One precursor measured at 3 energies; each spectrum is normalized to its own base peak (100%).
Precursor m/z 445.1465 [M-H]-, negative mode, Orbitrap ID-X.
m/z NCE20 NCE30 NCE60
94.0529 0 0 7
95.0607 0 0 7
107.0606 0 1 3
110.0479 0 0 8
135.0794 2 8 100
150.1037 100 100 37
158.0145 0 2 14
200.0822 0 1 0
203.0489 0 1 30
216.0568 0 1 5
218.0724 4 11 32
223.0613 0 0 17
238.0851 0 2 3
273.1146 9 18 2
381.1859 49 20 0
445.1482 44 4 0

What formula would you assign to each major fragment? 218.0724 C14H8N3-
Give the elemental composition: C20H23FN6O3S
Identify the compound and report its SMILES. COc1ccc(-c2ncnc(N3CC(N(C)S(=O)(=O)c4c(C)n[nH]c4C)C3)c2F)cc1
